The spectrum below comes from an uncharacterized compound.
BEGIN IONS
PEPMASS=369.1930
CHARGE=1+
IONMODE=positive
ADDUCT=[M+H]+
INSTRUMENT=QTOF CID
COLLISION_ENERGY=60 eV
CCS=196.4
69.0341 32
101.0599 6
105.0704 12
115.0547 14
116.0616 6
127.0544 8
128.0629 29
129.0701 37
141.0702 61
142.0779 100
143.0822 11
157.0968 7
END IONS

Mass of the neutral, [M+H]+ basis: 369.1930 - 1.0073 = 368.1857 Da
How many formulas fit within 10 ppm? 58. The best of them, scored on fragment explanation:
C17H25FN4O4 -0.7 ppm, 100%
C18H29N2O4P -2.1 ppm, 100%
C20H24N4O3 +2.4 ppm, 100%
Result: C20H24N4O3 (+2.4 ppm, RDBE 11). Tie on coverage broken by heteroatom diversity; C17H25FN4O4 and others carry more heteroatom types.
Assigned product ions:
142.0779 C11H10+, loss of C9H15N4O3
141.0702 C11H9+, loss of C9H16N4O3
129.0701 C10H9+, loss of C10H16N4O3
128.0629 C10H8+, loss of C10H17N4O3
127.0544 C10H7+, loss of C10H18N4O3
115.0547 C9H7+, loss of C11H18N4O3
69.0341 C4H5O+, loss of C16H20N4O2
Annotated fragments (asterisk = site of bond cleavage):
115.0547 *C=C(*)c1ccccc1C
69.0341 *C1COCC1*
Formula C20H24N4O3 - structure COC1COCC1n1cc(C(=O)N2CC=C(c3ccccc3C)CC2)nn1.
